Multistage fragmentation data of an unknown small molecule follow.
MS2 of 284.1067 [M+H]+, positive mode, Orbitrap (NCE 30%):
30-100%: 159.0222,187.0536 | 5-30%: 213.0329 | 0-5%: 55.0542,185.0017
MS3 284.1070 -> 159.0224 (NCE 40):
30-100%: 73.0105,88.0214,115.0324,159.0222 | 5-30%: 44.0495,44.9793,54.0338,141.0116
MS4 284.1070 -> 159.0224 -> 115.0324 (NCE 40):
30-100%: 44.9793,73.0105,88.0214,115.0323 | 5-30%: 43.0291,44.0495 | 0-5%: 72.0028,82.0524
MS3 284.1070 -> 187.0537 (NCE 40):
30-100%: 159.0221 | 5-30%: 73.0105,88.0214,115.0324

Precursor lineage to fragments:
C12H18N3O3S+ -(C7H11NO)-> C5H7N2O2S+ -(CO2)-> C4H7N2S+
C12H18N3O3S+ -(C5H7NO)-> C7H11N2O2S+
FORMULA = C12H17N3O3S
SMILES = CCOC(=O)c1sc(NC(=O)NCC2CC2)nc1C
